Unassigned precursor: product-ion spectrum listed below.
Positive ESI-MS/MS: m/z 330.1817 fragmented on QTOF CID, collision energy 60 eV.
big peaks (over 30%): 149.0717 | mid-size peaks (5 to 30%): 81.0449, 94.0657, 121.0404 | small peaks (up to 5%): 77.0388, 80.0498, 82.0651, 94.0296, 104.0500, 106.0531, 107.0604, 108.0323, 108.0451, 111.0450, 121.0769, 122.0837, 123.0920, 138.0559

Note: [M+H]+ assumed; M = 330.1817 - 1.0073 = 329.1744 Da.
Taking C18H23N3O3 from the 35 candidates at 10 ppm (+1.5 ppm error, RDBE 9).
Candidate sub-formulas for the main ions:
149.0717 C8H9N2O+, loss of C10H15NO2
121.0769 C7H9N2+, loss of C11H15NO3
121.0404 C6H5N2O+, loss of C12H19NO2
94.0657 C6H8N+, loss of C12H16N2O3
81.0449 C4H5N2+, loss of C14H19NO3
Assign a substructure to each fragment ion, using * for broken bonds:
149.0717 *C(=O)c1cnn2c1CCCC2
121.0769 *c1cnn2c1CCCC2
Annotated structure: N-[4-methoxy-3-(propan-2-yloxy)phenyl]-4H,5H,6H,7H-pyrazolo[1,5-a]pyridine-3-carboxamide (C18H23N3O3), COc1ccc(NC(=O)c2cnn3c2CCCC3)cc1OC(C)C
